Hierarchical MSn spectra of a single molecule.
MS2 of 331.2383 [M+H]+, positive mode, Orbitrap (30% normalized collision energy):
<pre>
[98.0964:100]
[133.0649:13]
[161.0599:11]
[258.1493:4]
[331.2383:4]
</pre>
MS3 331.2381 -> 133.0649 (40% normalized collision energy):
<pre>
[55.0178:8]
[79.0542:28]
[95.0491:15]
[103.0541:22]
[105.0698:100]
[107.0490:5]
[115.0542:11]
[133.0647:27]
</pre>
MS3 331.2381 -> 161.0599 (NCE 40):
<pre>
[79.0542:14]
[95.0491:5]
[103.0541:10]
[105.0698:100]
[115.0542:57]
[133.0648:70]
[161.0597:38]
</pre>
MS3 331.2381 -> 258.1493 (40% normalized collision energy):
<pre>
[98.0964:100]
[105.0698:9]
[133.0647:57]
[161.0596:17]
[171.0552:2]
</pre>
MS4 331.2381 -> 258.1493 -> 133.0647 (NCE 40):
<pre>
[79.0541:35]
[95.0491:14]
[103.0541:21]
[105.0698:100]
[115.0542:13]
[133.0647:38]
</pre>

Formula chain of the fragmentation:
C20H31N2O2+ -(C11H22N2O)-> C9H9O+
C20H31N2O2+ -(C10H22N2)-> C10H9O2+
C20H31N2O2+ -(C4H11N)-> C16H20NO2+ -(C7H11NO)-> C9H9O+
- Anyone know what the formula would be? C20H30N2O2
- What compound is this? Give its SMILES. CCN(CC)CC1CCN(C(=O)C2CC2c2cccc(O)c2)CC1
